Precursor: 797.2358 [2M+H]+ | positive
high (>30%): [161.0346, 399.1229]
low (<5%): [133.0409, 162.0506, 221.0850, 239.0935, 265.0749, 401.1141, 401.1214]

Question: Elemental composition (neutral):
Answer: C20H19ClN4O3
Question: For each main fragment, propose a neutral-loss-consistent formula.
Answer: 161.0346 C8H5N2O2+
Question: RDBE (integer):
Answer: 13
Question: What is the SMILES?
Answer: O=C(c1ccc(Cl)cc1)N1CCCN(C(=O)c2ccc3[nH]c(=O)[nH]c3c2)CC1
Question: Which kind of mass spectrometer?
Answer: Bruker timsTOF Pro 2
Question: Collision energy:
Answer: 40 eV
Question: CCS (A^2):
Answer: 261.9
